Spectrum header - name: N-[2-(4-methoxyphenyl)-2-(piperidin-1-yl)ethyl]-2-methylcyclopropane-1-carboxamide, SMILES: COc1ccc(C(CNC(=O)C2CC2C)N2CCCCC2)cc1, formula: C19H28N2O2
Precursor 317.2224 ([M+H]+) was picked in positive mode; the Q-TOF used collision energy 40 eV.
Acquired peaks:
83.0492 [69](C5H7O+) 86.0963 [5](C5H12N+) 118.0659 [9](C8H8N+) 121.0650 [7](C8H9O+) 135.0687 [2](C8H9NO+) 150.0920 [100](C9H12NO+)
CCS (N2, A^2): 180.5
